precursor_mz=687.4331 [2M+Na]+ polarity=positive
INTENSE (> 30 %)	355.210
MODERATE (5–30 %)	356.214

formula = C18H28N4O2
precursor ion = C36H56N8NaO4+
instrument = Bruker timsTOF Pro 2
collision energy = 60 eV
ccs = 285.3
